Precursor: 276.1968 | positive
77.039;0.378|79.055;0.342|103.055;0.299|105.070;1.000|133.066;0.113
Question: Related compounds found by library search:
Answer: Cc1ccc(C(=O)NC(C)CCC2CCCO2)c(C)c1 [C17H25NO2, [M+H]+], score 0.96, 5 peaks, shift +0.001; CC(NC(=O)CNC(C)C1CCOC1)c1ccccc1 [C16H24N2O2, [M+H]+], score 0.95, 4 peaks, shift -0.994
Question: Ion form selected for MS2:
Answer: [M+H]+
Question: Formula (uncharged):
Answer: C17H25NO2
Question: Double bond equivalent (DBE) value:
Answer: 6
Question: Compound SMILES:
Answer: CCCC1(O)CCN(C(=O)c2c(C)cccc2C)CC1
Question: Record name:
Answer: 1-(2,6-dimethylbenzoyl)-4-propylpiperidin-4-ol
Question: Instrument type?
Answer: Bruker timsTOF Pro 2
Question: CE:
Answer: 60 eV
